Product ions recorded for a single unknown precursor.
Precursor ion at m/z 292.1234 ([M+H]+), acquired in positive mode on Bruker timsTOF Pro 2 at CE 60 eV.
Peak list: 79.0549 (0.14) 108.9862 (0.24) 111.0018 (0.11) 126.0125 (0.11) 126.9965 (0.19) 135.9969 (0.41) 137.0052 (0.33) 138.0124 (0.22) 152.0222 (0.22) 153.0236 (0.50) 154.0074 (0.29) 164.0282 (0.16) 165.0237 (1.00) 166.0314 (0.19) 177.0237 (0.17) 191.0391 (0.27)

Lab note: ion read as [M+H]+, so M = 292.1234 - 1.0073 = 291.1161 Da.
With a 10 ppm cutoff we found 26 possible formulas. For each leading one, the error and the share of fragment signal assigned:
C13H17N5OS +2.6 ppm, 95%
C12H19ClFN3O2 +3.9 ppm, 89%
C11H19FN3O3P +4.5 ppm, 89%
C10H15F2N5O3 +6.3 ppm, 92%
In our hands C13H17N5OS and C10H15F2N5O3 covered the product ions equally; we went with C13H17N5OS (+2.6 ppm, RDBE 8).
Identify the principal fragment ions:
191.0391 C8H7N4S+, loss of C5H11NO
165.0237 C6H5N4S+, loss of C7H13NO
153.0236 C5H5N4S+, loss of C8H13NO
138.0124 C5H4N3S+, loss of C8H14N2O
135.9969 C5H2N3S+, loss of C8H16N2O
Substructure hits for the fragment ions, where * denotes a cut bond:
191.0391 *C(C)CN(*)c1ncnc2scnc12
153.0236 *N(*)c1ncnc2scnc12
138.0124 *c1ncnc2scnc12
135.9969 *c1ncnc2scnc12
Here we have N,5-dimethyl-1-{[1,3]thiazolo[5,4-d]pyrimidin-7-yl}piperidine-3-carboxamide, C13H17N5OS, whose SMILES is CNC(=O)C1CC(C)CN(c2ncnc3scnc23)C1.
